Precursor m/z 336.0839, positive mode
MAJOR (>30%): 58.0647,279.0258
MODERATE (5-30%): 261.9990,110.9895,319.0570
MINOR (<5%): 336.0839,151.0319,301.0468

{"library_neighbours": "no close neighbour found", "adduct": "[M+H]+", "formula": "C15H17N3O2S2", "neutral_losses": "H3N (ammonia) to 319.0570", "smiles": "CCN1CCc2c(sc(NC(=O)c3cccs3)c2C(N)=O)C1", "instrument": "Orbitrap ID-X", "collision_energy": "NCE 20%"}
